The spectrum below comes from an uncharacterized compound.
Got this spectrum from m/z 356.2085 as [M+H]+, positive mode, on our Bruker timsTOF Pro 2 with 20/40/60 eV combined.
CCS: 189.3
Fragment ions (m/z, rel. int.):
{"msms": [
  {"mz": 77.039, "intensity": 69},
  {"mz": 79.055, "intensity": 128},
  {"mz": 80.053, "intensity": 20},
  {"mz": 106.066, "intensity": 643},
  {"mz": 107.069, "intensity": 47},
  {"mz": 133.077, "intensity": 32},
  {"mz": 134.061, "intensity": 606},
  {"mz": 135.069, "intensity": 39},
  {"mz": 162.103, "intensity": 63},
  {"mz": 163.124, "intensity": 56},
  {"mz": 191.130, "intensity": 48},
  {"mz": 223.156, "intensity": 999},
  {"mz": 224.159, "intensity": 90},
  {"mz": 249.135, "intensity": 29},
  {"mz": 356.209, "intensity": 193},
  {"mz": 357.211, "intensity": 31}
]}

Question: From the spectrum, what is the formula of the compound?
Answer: C19H25N5O2
Question: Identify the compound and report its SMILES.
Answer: C1C(C2CC2)C(c2nc(COC)n[nH]2)CN1C(=O)c1cc[nH]c1C1CC1
